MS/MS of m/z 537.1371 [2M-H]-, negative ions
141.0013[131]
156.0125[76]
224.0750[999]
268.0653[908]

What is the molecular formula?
C12H15NO4S
Product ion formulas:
268.0653 C12H14NO4S-; 224.0750 C11H14NO2S-; 156.0125 C6H6NO2S-; 141.0013 C6H5O2S-
What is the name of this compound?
1-(phenylsulfonyl)piperidine-3-carboxylic acid
Assigned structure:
O=C(O)C1CCCN(S(=O)(=O)c2ccccc2)C1
Which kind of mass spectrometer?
Bruker timsTOF Pro 2
Collision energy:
stepped 20/40/60 eV
Collision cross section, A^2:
215.7
